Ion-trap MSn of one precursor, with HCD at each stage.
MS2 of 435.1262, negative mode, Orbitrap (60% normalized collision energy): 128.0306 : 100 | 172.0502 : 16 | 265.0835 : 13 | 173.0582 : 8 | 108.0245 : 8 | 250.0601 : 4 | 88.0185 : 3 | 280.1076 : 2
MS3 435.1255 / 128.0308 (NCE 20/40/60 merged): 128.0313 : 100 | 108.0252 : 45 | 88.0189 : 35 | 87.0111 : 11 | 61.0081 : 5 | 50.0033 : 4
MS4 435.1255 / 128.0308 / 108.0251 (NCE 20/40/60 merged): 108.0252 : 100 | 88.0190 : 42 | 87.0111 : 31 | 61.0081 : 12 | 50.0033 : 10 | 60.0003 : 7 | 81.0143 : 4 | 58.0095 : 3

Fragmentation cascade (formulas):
C23H17F2N4O3-, minus C17H13N3O3 gives C6H4F2N-, minus FH gives C6H3FN-
{"adduct": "[M-H]-", "formula": "C23H18F2N4O3", "smiles": "COc1ccc(-n2c(C)nc3ccc(NC(=O)Nc4cc(F)ccc4F)cc3c2=O)cc1"}
